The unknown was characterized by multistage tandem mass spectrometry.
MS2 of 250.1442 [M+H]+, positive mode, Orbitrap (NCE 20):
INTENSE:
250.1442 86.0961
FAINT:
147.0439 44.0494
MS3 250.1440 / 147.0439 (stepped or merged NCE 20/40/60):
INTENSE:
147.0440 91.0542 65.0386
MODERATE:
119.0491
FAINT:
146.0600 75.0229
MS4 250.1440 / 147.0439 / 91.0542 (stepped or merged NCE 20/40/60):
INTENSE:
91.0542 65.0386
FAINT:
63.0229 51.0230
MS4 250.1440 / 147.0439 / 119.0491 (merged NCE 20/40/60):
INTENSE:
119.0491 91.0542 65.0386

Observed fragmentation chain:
C14H20NO3+, minus C5H13NO gives C9H7O2+, minus C2O2 gives C7H7+
C14H20NO3+, minus C5H13NO gives C9H7O2+, minus CO gives C8H7O+
Q: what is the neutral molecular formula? C14H19NO3
Propose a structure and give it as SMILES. Oc1ccc2c(c1)C1OCCN(CCC)C1CO2
